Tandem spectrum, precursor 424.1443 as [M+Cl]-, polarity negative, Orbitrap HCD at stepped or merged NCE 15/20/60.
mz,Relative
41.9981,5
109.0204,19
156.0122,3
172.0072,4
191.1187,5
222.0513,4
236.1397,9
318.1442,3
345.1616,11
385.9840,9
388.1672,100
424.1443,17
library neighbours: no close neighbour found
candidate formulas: C17H28ClF4NO2 (+1.1 ppm), C17H25F2N3O5 (-3.4 ppm), C14H28N7O2PS (-3.6 ppm), C20H27ClF3NO (+4.0 ppm), C15H27N5O5S (+4.1 ppm); 48 CHNOPSFCl formulas within 5 ppm
formula: C17H25F2N3O5
neutral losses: ClH (hydrogen chloride) to 388.1672
groups: amide, alcohol, pyrimidine
smiles: CCCC(CCC)C(=O)Nc1ccn(C2OC(CO)C(O)C2(F)F)c(=O)n1
